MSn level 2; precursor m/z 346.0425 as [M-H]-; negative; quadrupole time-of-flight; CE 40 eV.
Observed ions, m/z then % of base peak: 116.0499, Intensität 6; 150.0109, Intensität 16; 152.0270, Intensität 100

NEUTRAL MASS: 347.0495
FORMULA: C16H14ClN3O2S
SMILES: O=C(Nc1nc(C2CC2)cs1)C(=O)N1CCc2cc(Cl)ccc21
